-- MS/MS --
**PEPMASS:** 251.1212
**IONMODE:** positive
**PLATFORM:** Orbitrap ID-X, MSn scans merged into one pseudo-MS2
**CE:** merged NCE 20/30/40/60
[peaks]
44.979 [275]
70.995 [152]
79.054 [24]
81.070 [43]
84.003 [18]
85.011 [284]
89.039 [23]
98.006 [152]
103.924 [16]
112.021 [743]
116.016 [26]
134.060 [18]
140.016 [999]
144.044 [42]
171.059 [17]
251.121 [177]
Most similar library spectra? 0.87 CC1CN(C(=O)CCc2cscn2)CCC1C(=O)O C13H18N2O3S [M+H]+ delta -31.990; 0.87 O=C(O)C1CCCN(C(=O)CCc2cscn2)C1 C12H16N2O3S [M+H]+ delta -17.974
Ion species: [M+H-H2O]+
Proposed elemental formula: C13H20N2O2S
Annotate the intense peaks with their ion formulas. 140.016 C6H6NOS+; 112.021 C5H6NS+; 98.006 C4H4NS+; 81.070 C6H9+
What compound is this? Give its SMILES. CN(CC1(O)CCCC1)C(=O)CCc1cscn1
